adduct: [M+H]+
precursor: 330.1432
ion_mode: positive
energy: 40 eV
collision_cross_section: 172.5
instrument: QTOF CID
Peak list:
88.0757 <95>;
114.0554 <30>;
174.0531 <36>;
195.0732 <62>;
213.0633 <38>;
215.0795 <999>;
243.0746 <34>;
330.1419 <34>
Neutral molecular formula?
C15H18F3N3O2
Report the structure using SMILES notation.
O1CCN(C(=O)C2CCc3nc(C)nc(C(F)(F)F)c3C2)CC1
